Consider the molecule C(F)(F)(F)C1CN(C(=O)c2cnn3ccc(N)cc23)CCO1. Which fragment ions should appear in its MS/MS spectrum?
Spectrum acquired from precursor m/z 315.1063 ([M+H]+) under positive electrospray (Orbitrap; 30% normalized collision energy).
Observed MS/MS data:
strong (>30%): 160.0504 [C8H6N3O+]
medium (5-30%): 182.0423 [C6H7F3NO2+] 315.1063 [C13H14F3N4O2+]
